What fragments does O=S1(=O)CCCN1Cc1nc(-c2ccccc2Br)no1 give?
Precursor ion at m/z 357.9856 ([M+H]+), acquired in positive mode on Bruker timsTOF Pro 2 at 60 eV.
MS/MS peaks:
>30%: 134.0276 [C4H8NO2S+], 70.0660 [C4H8N+] | 5-30%: 186.0681, 135.0264, 68.0509 [C4H6N+] | <5%: 158.0722 [C9H8N3+], 130.0689, 102.0349, 92.0453, 90.0361 [C3H8NS+]
